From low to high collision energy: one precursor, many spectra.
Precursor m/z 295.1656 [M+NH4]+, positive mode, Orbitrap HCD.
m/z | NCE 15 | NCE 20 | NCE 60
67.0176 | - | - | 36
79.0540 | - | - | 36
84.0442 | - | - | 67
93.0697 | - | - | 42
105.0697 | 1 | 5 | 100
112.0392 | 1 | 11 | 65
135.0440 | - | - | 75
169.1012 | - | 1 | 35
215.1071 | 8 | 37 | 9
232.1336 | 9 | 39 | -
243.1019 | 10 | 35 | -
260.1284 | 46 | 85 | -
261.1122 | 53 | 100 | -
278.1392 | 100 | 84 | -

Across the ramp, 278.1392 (C15H20NO4+) is the base peak at the low end and 105.0697 (C8H9+) at the high end.
{"formula": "C15H19NO4", "class": "Lipids and lipid-like molecules > Prenol lipids > Terpene lactones", "smiles": "CC(=CC(=O)CC12C(=O)OC3(C)CCC1CC32)C(N)=O", "name": "Pinthunamide"}
